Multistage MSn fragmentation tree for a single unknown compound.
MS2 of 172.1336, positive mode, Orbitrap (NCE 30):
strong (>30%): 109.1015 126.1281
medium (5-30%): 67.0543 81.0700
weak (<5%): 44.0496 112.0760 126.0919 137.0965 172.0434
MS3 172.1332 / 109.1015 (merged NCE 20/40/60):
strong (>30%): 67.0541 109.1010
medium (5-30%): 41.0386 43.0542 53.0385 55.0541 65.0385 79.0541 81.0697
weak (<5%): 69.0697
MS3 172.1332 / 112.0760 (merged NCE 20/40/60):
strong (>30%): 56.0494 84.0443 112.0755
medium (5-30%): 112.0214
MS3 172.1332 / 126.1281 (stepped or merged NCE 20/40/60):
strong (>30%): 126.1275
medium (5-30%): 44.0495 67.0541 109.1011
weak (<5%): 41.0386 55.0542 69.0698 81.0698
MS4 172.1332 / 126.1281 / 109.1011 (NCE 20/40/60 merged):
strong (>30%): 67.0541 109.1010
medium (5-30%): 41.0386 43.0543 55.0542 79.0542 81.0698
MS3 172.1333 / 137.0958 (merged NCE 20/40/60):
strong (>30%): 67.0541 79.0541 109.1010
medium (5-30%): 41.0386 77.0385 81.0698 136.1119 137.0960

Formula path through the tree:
C9H18NO2+, minus CH5NO2 gives C8H13+
C9H18NO2+, minus C3H8O gives C6H10NO+
C9H18NO2+, minus CH2O2 gives C8H16N+, minus H3N gives C8H13+
C9H18NO2+, minus H5NO gives C9H13O+
Question: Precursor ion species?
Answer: [M+H]+
Question: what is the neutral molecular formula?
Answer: C9H17NO2
Question: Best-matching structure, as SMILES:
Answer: CC(N)(C(=O)O)C1CCCCC1
